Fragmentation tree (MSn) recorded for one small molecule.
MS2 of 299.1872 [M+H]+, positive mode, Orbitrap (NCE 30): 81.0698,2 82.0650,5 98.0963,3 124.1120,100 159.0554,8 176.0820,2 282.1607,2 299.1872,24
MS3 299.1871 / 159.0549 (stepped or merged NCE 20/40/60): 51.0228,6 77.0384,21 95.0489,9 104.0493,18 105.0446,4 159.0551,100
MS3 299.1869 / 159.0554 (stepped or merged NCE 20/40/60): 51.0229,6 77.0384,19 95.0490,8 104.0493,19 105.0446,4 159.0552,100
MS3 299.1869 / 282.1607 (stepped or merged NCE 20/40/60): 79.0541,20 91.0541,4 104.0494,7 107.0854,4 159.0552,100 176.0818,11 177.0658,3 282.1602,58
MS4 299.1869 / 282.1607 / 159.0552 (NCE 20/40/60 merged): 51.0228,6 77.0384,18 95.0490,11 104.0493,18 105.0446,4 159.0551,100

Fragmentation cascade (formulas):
C17H23N4O+, minus C8H16N2 gives C9H7N2O+
C17H23N4O+, minus C8H16N2 gives C9H7N2O+
C17H23N4O+, minus H3N gives C17H20N3O+, minus C8H13N gives C9H7N2O+
Neutral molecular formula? C17H22N4O. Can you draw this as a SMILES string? C1CCC2CC(NC(=O)c3nn(C)c4ccccc34)CC1N2.
